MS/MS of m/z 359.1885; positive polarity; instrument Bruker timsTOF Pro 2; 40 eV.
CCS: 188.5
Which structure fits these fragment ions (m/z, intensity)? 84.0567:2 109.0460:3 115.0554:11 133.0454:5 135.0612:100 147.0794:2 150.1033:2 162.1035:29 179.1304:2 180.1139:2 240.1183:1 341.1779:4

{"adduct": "[M+H]+", "formula": "C19H23FN4O2", "smiles": "c1cc(C2(C(=O)NCC3CC(c4nncn4C)CC3O)CC2)ccc1F"}
